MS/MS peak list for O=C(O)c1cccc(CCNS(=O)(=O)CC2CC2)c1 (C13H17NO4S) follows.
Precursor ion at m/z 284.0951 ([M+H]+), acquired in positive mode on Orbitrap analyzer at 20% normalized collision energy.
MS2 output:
{"peaks": [
  {"mz": 57.0698, "ab": 10, "label": "C4H9+"},
  {"mz": 71.0854, "ab": 10},
  {"mz": 79.0210, "ab": 29, "label": "C2H7OS+"},
  {"mz": 123.0220, "ab": 8},
  {"mz": 149.0120, "ab": 13},
  {"mz": 185.0965, "ab": 7},
  {"mz": 209.0157, "ab": 39},
  {"mz": 210.0213, "ab": 7, "label": "C9H8NO3S+"},
  {"mz": 224.1267, "ab": 13},
  {"mz": 266.0849, "ab": 26, "label": "C13H16NO3S+"},
  {"mz": 284.0954, "ab": 100, "label": "C13H18NO4S+"}
]}
